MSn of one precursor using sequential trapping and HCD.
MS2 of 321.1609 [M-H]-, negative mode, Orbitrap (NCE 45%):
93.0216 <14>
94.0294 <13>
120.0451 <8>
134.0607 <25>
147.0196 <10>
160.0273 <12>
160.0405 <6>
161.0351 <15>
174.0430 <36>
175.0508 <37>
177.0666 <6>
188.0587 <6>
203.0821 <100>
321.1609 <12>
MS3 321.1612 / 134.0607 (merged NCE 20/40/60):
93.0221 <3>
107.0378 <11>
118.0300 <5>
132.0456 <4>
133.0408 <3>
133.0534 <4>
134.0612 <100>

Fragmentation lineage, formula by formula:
C20H21N2O2-, minus C12H13NO gives C8H8NO-
1. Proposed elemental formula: C20H22N2O2
2. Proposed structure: N(C(=O)c1cncc(O)c1)(C1CC1)C1CC(c2ccccc2C)C1
